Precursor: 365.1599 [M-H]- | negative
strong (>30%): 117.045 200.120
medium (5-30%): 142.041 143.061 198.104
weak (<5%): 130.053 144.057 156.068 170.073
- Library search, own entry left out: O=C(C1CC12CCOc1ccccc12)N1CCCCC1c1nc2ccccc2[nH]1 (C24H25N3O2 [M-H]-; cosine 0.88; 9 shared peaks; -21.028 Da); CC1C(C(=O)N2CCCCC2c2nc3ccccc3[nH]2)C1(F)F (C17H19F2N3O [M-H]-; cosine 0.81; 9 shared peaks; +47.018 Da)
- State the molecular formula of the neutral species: C18H21F3N4O
- Deduced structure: O=C(NC1CC(C(F)(F)F)C1)N1CCCCC1c1nc2ccccc2[nH]1
- Instrument: Bruker timsTOF Pro 2
- Collision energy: 60 eV
- CCS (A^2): 184.1
